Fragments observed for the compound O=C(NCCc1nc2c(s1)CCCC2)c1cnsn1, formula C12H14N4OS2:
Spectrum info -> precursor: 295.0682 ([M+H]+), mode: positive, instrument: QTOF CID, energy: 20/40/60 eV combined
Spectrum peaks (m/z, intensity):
166.0691,"1.00" "C9H12NS+";
295.0688,"0.42" "C12H15N4OS2+";
138.0377,"0.18" "C7H8NS+";
79.0544,"0.08";
168.0655,"0.06";
77.0388,"0.04";
113.0422,"0.04";
112.9807,"0.02" "C3HN2OS+"
CCS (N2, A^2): 165.2
